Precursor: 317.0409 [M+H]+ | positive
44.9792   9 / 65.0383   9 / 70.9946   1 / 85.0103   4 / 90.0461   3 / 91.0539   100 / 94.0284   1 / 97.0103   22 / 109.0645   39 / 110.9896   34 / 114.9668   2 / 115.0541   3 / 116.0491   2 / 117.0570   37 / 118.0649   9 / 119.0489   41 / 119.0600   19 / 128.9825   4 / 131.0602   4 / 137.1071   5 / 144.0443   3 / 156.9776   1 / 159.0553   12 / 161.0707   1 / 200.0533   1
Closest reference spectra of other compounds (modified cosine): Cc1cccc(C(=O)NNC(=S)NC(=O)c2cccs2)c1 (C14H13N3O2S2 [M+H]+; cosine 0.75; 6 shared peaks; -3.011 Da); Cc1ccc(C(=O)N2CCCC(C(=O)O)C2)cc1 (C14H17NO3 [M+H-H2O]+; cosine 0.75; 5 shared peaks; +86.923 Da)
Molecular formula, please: C15H12N2O2S2
Exercise: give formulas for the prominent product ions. 110.9896 C5H3OS+; 97.0103 C5H5S+; 91.0539 C7H7+
Translate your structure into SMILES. Cc1cccc(-c2nnc(SCC(=O)c3cccs3)o2)c1
Name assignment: 2-{[5-(3-methylphenyl)-1,3,4-oxadiazol-2-yl]sulfanyl}-1-(2-thienyl)ethanone
Which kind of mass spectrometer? Orbitrap ID-X
Collision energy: NCE 60
